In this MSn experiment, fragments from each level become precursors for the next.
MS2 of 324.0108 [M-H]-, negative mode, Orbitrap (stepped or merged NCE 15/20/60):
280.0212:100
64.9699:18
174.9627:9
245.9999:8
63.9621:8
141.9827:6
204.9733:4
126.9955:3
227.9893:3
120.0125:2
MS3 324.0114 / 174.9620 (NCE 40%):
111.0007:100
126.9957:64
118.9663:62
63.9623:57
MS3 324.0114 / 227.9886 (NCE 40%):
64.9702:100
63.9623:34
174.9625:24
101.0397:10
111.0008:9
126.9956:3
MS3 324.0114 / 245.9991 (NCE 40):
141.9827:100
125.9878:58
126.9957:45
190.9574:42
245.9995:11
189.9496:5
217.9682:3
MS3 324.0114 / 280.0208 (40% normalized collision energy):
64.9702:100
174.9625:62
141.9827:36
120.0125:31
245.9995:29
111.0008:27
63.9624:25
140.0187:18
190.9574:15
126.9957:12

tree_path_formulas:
C11H12ClFNO5S-, minus C5H8FNO3 gives C6H4ClO2S-
C11H12ClFNO5S-, minus C2H5FO3 gives C9H7ClNO2S-
C11H12ClFNO5S-, minus C2H3FO2 gives C9H9ClNO3S-
C11H12ClFNO5S-, minus CO2 gives C10H12ClFNO3S-
Empirical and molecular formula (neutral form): C11H13ClFNO5S
Structural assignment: COc1c(C(=O)O)cc(Cl)cc1S(=O)(=O)NCCCF
